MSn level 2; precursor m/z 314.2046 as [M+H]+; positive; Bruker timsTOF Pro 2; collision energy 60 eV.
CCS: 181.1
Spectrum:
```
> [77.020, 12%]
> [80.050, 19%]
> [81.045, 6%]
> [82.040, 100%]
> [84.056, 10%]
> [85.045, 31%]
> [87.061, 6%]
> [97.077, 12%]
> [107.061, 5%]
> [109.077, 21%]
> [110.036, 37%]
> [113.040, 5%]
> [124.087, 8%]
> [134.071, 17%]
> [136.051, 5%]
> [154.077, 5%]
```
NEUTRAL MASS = 313.1966
FRAGMENTS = 134.071 C7H8N3+, 124.087 C6H10N3+, 113.040 C6H6FO+, 87.061 C5H8F+, 85.045 C5H6F+, 80.050 C5H6N+, 77.020 C3H3F2+
FORMULA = C16H25F2N3O
GROUPS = amide, pyrazole
SMILES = CC(C)Cn1ncc(NC(=O)CC2CC(F)(F)C2)c1C(C)C
NAME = 2-(3,3-difluorocyclobutyl)-N-[1-(2-methylpropyl)-5-(propan-2-yl)-1H-pyrazol-4-yl]acetamide
